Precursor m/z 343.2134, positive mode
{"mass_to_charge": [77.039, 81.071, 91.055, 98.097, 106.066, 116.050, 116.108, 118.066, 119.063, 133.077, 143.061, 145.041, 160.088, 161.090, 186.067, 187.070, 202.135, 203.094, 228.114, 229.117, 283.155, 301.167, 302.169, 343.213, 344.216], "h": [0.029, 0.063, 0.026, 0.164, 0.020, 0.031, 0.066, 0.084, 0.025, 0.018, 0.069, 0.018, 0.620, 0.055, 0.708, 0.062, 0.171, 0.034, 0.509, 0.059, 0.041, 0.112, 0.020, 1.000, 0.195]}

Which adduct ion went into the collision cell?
[M+H]+
Neutral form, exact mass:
342.2056
Formulas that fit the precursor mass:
C10H28FN8O2P (+1.3 ppm), C19H26N4O2 (+1.6 ppm), C11H30N6O4S (+3.5 ppm), C11H31ClN8S (-5.8 ppm); 33 CHNOPSFCl formulas within 10 ppm
Empirical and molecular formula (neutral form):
C19H26N4O2
Enter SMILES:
CC(C)n1nc(-c2ccccc2)cc1NC(=O)NC1CCCCC1O
MS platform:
Bruker timsTOF Pro 2
CE:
stepped 20/40/60 eV
Collision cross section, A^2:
190.7
